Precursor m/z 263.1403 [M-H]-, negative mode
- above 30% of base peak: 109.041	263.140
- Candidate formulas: C14H20N2O3 (+0.7 ppm), C7H20N8OS (-1.9 ppm), C14H23ClF2 (+7.4 ppm); 13 CHNOPSFCl formulas within 10 ppm
- What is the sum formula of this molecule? C14H20N2O3
- Which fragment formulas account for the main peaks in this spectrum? 109.041 C5H5N2O-
- Connectivity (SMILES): n1cccc(O)c1NC(=O)C1CCCOC1C(C)C
- Which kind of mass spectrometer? Bruker timsTOF Pro 2
- Energy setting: stepped 20/40/60 eV
- Collision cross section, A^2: 163.6
